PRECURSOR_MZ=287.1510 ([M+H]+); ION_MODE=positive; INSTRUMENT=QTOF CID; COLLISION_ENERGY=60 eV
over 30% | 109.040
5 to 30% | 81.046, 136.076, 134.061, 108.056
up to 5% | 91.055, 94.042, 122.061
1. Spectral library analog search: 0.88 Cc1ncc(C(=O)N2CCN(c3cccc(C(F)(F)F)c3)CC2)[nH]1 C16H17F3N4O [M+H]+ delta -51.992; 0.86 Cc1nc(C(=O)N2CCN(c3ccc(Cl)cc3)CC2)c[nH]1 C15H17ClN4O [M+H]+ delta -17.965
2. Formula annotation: C15H18N4O2
3. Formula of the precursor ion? C15H19N4O2+
4. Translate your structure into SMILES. Cc1nc(C(=O)N2CCN(c3cccc(O)c3)CC2)c[nH]1
5. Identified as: 3-[4-(2-methyl-1H-imidazole-4-carbonyl)piperazin-1-yl]phenol
